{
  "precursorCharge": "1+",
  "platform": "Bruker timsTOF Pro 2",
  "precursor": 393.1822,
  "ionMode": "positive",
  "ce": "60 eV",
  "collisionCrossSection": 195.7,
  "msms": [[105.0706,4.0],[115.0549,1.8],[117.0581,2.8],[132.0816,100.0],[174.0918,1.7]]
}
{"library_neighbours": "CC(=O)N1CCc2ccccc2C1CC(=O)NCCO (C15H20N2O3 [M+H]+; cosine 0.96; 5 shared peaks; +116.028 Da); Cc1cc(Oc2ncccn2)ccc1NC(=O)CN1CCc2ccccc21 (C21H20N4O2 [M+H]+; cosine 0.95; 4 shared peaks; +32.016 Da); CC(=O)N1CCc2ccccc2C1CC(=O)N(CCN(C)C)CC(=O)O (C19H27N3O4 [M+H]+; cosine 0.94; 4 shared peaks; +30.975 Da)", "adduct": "[M+H]+", "neutral_mass": "392.1736", "candidate_formulas": "C13H22F6N6O (-2.6 ppm), C15H26ClFN6O3 (+2.6 ppm), C23H24N2O4 (+3.4 ppm), C17H33N2O2PS2 (+7.2 ppm); 109 CHNOPSFCl formulas within 10 ppm", "formula": "C23H24N2O4", "smiles": "CC(=O)N1CCc2ccccc2C1CC(=O)N1CCc2c(cccc2C(=O)O)C1"}
